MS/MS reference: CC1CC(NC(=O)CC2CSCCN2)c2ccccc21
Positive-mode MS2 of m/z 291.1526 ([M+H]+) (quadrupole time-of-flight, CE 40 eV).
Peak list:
major [above 30% of base peak]: 131.086 [C10H11+] / 102.037 [C4H8NS+]
moderate [5-30%]: 129.070 [C10H9+] / 91.054 [C7H7+] / 74.006 [C2H4NS+]
minor [below 5%]: 116.062 [C9H8+]
Collision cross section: 177.0
